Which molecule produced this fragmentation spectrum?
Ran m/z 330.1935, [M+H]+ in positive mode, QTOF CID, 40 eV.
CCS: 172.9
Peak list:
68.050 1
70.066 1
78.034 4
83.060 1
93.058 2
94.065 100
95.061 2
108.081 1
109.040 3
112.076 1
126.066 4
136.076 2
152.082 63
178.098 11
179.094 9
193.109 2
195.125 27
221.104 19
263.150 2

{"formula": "C17H23N5O2", "smiles": "COc1ccnc(N2CCN(C(=O)CC(C)n3cccc3)CC2)n1"}
